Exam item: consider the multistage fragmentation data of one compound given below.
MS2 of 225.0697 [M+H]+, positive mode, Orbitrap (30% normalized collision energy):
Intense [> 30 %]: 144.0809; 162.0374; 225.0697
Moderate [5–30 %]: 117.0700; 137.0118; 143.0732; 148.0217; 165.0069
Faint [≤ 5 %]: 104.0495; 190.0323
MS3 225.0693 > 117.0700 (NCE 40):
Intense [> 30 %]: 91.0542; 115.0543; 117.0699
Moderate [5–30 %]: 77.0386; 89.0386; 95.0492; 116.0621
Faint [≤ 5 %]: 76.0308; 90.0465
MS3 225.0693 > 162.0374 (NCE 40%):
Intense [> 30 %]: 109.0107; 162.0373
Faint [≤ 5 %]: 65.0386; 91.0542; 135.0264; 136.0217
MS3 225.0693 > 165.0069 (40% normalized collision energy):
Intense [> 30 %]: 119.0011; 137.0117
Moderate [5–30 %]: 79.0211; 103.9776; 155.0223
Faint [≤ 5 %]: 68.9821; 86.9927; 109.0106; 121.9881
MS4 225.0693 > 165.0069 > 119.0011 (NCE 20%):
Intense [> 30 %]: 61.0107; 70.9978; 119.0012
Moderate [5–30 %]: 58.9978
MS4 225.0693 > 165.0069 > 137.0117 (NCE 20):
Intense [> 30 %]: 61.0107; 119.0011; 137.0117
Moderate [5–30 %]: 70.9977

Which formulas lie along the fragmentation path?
C10H13N2O2S+ -(CH4N2O2S)-> C9H9+
C10H13N2O2S+ -(CH5NO2)-> C9H8NS+
1. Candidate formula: C10H12N2O2S
2. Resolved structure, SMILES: c12ccccc1S(=O)(=O)NC1CCCN21
